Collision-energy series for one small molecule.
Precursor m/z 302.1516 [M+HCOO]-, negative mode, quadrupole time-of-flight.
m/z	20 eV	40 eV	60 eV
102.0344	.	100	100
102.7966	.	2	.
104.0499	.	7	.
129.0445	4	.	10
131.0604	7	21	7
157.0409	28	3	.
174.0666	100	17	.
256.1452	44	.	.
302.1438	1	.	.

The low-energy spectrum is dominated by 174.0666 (C9H8N3O-), the high-energy spectrum by 102.0344 (C7H4N-).
Fragment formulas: 256.1452 C15H18N3O-; 174.0666 C9H8N3O-; 157.0409 C9H5N2O-; 131.0604 C8H7N2-; 102.0344 C7H4N-
Best-fit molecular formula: C15H19N3O
What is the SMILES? c1(C#N)cccc(CNC(=O)NC(CC)CC=C)c1
